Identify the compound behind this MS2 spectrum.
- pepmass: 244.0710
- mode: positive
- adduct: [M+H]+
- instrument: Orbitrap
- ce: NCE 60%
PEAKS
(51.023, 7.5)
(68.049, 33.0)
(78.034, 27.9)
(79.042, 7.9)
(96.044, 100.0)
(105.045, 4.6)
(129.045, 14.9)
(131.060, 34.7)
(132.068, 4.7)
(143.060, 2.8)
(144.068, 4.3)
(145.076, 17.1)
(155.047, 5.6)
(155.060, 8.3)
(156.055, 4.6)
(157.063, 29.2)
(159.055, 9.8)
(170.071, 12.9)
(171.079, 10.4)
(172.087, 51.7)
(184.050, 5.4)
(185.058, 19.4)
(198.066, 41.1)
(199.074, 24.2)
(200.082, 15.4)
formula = C12H9N3O3
smiles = Cn1c(C(=O)O)cc2c(=O)n3ccccc3nc21
